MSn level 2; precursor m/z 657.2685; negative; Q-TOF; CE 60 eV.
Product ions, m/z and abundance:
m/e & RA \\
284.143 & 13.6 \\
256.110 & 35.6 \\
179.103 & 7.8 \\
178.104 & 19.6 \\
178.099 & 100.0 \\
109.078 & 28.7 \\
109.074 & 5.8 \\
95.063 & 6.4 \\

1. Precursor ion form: [2M-H]-
2. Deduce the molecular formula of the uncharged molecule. C17H19N3O4
3. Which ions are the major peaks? 256.110 C14H14N3O2-; 178.099 C9H12N3O-; 109.078 C6H9N2-; 95.063 C5H7N2-
4. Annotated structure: CCc1cc(C(=O)N2CCOc3ccccc3C2C(=O)O)n(C)n1
5. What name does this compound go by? 4-(3-ethyl-1-methyl-1H-pyrazole-5-carbonyl)-2,3,4,5-tetrahydro-1,4-benzoxazepine-5-carboxylic acid
